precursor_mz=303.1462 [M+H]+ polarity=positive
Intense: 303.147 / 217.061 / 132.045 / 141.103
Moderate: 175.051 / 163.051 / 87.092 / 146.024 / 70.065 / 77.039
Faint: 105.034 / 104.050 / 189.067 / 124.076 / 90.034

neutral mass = 302.1379
formula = C15H18N4O3
fragments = 217.061 C11H9N2O3+; 175.051 C9H7N2O2+; 163.051 C8H7N2O2+; 141.103 C7H13N2O+; 87.092 C4H11N2+
diagnostic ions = 77.039 = phenyl; 70.065 = pyrrolinium (proline/pyrrolidine immonium)
rdbe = 9
smiles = NC1CCN(C(=O)CCn2c(=O)[nH]c(=O)c3ccccc32)C1
instrument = Bruker timsTOF Pro 2
collision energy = stepped 20/40/60 eV
ccs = 171.3
